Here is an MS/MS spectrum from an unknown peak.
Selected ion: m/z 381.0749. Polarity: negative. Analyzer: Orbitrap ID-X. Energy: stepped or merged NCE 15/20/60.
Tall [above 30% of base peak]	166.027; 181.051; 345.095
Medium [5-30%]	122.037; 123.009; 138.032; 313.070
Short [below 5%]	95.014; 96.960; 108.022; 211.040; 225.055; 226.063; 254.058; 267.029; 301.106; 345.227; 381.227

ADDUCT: [M+Cl]-
FORMULA: C18H18O7
NAME: Monomethylsulochrin
SMILES: O=C(OC)c1cc(O)cc(OC)c1C(=O)c1c(O)cc(C)cc1OC
